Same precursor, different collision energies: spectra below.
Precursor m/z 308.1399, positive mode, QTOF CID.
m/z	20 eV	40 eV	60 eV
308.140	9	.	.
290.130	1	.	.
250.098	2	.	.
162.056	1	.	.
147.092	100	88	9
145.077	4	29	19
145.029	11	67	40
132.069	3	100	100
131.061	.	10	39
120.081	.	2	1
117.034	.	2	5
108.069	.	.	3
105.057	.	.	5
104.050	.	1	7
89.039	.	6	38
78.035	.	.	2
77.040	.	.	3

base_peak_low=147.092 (C9H11N2+); base_peak_high=132.069 (C8H8N2+)
{"adduct": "[M+H]+", "fragments": "147.092 C9H11N2+; 145.077 C9H9N2+; 145.029 C9H5O2+; 132.069 C8H8N2+; 131.061 C8H7N2+; 89.039 C7H5+", "formula": "C18H17N3O2", "name": "N-[cyclopropyl(4-methylpyrimidin-2-yl)methyl]-1-benzofuran-3-carboxamide", "smiles": "Cc1ccnc(C(NC(=O)c2coc3ccccc23)C2CC2)n1"}
